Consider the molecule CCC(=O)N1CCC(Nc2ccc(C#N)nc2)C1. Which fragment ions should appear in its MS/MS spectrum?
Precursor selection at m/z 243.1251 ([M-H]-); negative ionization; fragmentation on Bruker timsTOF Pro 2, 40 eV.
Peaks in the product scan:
- over 30%: 118.041 [C6H4N3-]
- 5 to 30%: 187.099 [C10H11N4-] / 159.067 [C8H7N4-] / 144.057 [C8H6N3-] / 142.041 [C8H4N3-] / 132.056 [C7H6N3-] / 103.030 [C6H3N2-] / 91.031 [C5H3N2-] / 86.062 [C4H8NO-]
- up to 5%: 185.083 [C10H9N4-] / 158.071 [C9H8N3-] / 117.047 [C7H5N2-]
